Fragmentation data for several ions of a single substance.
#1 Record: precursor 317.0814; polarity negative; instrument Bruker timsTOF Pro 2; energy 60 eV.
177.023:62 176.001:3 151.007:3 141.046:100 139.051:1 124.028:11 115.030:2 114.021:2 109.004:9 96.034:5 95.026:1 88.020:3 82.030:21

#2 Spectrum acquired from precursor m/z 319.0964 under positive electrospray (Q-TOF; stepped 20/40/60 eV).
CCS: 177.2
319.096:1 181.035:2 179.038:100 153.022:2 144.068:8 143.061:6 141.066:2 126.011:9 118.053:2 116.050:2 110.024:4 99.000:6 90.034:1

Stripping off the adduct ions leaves 318.0887 from 317.0814 as [M-H]-, 318.0891 from 319.0964 as [M+H]+.
{"formula": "C15H15ClN4O2", "fragments": "from the [M-H]- precursor, 177.023 C9H6ClN2-, 141.046 C9H5N2-, 82.030 C4H4NO-", "smiles": "Cc1nc(C(=O)N(C)C(C)c2nc3cc(Cl)ccc3[nH]2)co1"}
